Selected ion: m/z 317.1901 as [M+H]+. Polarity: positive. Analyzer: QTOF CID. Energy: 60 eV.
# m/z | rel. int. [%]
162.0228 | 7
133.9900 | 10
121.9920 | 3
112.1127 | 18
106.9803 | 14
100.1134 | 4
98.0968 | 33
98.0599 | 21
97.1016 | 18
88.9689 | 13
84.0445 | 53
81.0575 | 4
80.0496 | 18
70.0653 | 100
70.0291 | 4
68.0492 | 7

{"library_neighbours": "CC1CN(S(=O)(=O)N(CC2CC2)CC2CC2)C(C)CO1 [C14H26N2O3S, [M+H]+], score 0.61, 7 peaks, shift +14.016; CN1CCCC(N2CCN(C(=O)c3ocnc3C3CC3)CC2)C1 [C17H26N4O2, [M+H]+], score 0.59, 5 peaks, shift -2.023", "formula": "C15H28N2O3S", "rdbe": "3", "smiles": "CC(C)N(C(=O)CS(=O)(=O)NC1CCC(C)CC1)C1CC1", "name": "N-cyclopropyl-2-[(4-methylcyclohexyl)sulfamoyl]-N-(propan-2-yl)acetamide"}
